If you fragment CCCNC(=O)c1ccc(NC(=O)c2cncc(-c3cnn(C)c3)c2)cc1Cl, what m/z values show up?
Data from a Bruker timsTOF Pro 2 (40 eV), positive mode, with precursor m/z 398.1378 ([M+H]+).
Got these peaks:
peak(154.990, 129)
peak(158.072, 410)
peak(186.067, 999)
peak(339.065, 127)
Collision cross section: 196.5
